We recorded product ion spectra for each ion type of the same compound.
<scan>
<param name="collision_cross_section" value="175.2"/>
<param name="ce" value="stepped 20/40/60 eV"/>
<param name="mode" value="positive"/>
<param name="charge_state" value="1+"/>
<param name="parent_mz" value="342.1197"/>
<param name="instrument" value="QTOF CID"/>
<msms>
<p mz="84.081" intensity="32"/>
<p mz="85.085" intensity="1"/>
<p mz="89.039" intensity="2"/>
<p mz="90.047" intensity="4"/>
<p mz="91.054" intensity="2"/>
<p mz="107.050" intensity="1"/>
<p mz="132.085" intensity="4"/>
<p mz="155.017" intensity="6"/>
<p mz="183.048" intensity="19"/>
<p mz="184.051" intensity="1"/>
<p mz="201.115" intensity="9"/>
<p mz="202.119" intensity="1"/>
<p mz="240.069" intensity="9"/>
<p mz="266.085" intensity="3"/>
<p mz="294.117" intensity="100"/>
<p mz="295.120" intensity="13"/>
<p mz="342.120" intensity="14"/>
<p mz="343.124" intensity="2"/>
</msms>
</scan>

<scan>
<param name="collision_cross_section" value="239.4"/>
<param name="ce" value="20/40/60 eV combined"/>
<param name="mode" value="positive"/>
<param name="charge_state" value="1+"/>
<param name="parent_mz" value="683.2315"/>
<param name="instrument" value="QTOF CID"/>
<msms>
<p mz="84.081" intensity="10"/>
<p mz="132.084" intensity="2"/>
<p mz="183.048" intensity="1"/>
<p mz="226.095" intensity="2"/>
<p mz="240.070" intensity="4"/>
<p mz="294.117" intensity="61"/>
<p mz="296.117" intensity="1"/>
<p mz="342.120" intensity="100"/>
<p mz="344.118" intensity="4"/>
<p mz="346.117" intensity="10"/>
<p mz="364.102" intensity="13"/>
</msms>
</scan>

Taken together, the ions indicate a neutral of 341.1124 from 342.1197 as [M+H]+, 341.1121 from 683.2315 as [2M+H]+.
{"formula": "C16H23NO3S2", "fragments": "from the [2M+H]+ precursor, 342.120 C16H24NO3S2+, 294.117 C15H20NO3S+, 240.070 C11H14NO3S+, 84.081 C5H10N+", "name": "2-[3-(ethanesulfonyl)phenyl]-1-{2-[(methylsulfanyl)methyl]pyrrolidin-1-yl}ethan-1-one", "smiles": "CCS(=O)(=O)c1cccc(CC(=O)N2CCCC2CSC)c1"}
